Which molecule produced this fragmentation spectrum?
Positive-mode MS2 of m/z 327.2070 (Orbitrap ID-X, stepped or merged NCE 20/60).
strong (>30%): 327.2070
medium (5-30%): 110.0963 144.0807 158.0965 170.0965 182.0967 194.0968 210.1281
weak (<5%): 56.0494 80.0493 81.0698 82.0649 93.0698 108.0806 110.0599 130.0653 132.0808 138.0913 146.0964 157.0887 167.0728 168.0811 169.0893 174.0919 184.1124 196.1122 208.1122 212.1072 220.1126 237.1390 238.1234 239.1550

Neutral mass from [M+H]+: 327.2070 - 1.0073 = 326.1997 Da.
5 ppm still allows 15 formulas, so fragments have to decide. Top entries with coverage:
C11H28FN6O2P +0.6 ppm, 47%
C20H26N2O2 +0.9 ppm, 98%
C13H26N8S -1.2 ppm, 55%
C10H24F2N8O2 +2.1 ppm, 62%
Fragment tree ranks C20H26N2O2 first (+0.9 ppm, RDBE 9).
Candidate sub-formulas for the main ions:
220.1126 C16H14N+, loss of C4H13NO2
210.1281 C15H16N+, loss of C5H11NO2
194.0968 C14H12N+, loss of C6H15NO2
184.1124 C13H14N+, loss of C7H13NO2
182.0967 C13H12N+, loss of C7H15NO2
170.0965 C12H12N+, loss of C8H15NO2
158.0965 C11H12N+, loss of C9H15NO2
144.0807 C10H10N+, loss of C10H17NO2
108.0806 C7H10N+, loss of C13H17NO2
Give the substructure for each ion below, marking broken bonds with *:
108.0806 *c1ccccc1N(*)C
Natural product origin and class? Alkaloids > Tryptophan alkaloids > Corynanthe type
Organism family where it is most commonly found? Apocynaceae
The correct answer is (+)-Ajmaline, C20H26N2O2, SMILES CCC1C2CC3C4N(C)c5ccccc5C45CC(C2C5O)N3C1O.
